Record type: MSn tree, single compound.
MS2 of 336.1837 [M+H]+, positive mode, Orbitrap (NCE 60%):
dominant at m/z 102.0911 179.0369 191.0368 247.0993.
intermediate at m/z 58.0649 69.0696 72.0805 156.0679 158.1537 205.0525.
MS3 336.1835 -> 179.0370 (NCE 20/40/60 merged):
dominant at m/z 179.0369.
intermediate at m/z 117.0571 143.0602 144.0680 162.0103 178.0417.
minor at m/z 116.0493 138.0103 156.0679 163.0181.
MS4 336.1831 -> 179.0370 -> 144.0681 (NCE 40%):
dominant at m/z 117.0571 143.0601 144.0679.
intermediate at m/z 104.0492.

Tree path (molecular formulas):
C18H27ClN3O+ -(C9H19NO)-> C9H8ClN2+ -(Cl)-> C9H8N2+
Question: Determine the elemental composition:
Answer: C18H26ClN3O
Question: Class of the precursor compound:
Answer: Quinolines and derivatives / Aminoquinolines and derivatives
Question: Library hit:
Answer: Hydroxychloroquine
Question: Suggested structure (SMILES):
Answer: CCN(CCO)CCCC(C)Nc1ccnc2cc(Cl)ccc12
